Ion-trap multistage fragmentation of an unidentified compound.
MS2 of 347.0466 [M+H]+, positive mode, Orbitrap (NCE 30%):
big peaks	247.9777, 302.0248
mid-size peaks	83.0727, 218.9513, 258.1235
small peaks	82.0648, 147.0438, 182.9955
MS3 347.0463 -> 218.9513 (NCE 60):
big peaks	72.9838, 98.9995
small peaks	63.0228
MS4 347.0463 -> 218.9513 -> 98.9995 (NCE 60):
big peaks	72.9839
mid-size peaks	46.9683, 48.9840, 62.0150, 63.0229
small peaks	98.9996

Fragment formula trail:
C13H16ClN2O5S+ -(C6H12N2O)-> C7H4ClO4S+
1. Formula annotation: C13H15ClN2O5S
2. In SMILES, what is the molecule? NC(=O)C1CCCN(S(=O)(=O)c2ccc(C(=O)O)cc2Cl)C1
3. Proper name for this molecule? 4-[(3-carbamoylpiperidin-1-yl)sulfonyl]-3-chlorobenzoic acid
